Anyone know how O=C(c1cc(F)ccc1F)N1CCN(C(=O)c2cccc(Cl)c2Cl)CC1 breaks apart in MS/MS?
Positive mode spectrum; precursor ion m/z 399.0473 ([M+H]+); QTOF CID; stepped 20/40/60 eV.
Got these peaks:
172.9564, int 1000
141.0156, int 307 C7H3F2O+
144.9616, int 233
399.0479, int 195 C18H15Cl2F2N2O2+
113.0208, int 83 C6H3F2+
108.9848, int 50
Collision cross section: 190.0
